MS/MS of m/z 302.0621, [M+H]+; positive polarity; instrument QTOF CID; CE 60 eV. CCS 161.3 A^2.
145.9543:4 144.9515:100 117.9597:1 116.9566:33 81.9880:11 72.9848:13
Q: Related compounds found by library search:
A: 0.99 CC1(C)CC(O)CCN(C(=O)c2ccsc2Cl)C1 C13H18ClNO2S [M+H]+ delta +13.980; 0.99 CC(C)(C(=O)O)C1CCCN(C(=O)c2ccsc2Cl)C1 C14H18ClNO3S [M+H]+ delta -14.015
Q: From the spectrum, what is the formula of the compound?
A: C13H16ClNO3S
Q: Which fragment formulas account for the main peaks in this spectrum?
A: 144.9515 C5H2ClOS+; 116.9566 C4H2ClS+; 81.9880 C4H2S+
Q: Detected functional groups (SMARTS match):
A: carboxylic acid; amide; piperidine; thiophene; aryl chloride
Q: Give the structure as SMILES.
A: O=C(O)CCC1CCCN(C(=O)c2ccsc2Cl)C1
